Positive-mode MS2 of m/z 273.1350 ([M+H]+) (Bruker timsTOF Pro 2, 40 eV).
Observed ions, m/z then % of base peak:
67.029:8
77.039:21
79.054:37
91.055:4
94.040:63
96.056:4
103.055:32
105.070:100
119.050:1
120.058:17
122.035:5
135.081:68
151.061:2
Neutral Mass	272.1273
Precursor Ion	C14H17N4O2+
Fragments	135.081 C9H11O+; 105.070 C8H9+; 94.040 C4H4N3+
Diagnostic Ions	91.055 = benzyl/tropylium; 77.039 = phenyl
Formula	C14H16N4O2
Rdbe	9
Groups	amide, methoxy, aniline nitrogen, benzene ring
Smiles	COc1ccccc1CCNC(=O)c1nccnc1N
